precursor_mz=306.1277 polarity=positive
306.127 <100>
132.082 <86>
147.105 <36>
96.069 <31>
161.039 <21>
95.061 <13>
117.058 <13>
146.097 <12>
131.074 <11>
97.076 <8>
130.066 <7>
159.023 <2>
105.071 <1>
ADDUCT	[M+H]+
CANDIDATE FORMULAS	C13H13F2N7 (+1.2 ppm), C15H19N3O2S (+2.1 ppm), C9H21F2N3O4S (-5.4 ppm), C17H20ClNO2 (+7.1 ppm); 40 CHNOPSFCl formulas within 10 ppm
FORMULA	C15H19N3O2S
FRAGMENTS	147.105 C10H13N+, 146.097 C10H12N+, 132.082 C9H10N+, 131.074 C9H9N+, 130.066 C9H8N+, 97.076 C5H9N2+, 96.069 C5H8N2+, 95.061 C5H7N2+
SMILES	Cc1c(S(=O)(=O)N2c3ccccc3CC2(C)C)cnn1C
INSTRUMENT	Bruker timsTOF Pro 2
COLLISION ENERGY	stepped 20/40/60 eV
CCS	171.0
